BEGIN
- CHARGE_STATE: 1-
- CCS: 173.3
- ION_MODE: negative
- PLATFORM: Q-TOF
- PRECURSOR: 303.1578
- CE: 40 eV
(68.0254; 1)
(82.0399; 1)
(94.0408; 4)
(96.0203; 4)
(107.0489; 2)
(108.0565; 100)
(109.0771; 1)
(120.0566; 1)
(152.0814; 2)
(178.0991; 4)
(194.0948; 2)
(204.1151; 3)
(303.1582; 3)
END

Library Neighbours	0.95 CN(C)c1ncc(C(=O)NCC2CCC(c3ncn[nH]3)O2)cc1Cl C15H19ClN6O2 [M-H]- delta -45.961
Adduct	[M-H]-
Neutral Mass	304.1648
Candidate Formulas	C14H20N6O2 (+1.0 ppm), C13H24N2O6 (+5.4 ppm), C18H24O4 (-7.8 ppm); 23 CHNOPSFCl formulas within 10 ppm
Formula	C14H20N6O2
Smiles	CCc1nn(C)cc1C(=O)NCC1CCC(c2ncn[nH]2)O1
